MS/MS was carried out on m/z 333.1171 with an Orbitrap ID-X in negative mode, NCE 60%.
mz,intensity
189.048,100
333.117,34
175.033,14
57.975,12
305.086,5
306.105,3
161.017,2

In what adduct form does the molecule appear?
[M-H]-
Formula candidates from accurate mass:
C8H18ClF3N8O (-0.1 ppm), C11H19F5N4S (-2.0 ppm), C19H18N4S (-2.5 ppm), C8H20F2N6O4S (+2.7 ppm), C8H23FN6O3S2 (-4.0 ppm); 33 CHNOPSFCl formulas within 5 ppm
Best-fit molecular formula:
C19H18N4S
Formula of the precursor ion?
C19H17N4S-
Exercise: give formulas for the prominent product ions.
305.086 C17H13N4S-, 189.048 C10H9N2S-, 175.033 C9H7N2S-
Neutral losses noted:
C2H4 (ethylene) to 305.086
Compound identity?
2-{[(5-methyl-1H-benzimidazol-2-yl)methyl]sulfanyl}-5,6,7,8-tetrahydro-3-quinolinecarbonitrile
Suggested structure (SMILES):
Cc1ccc2nc(CSc3nc4c(cc3C#N)CCCC4)[nH]c2c1
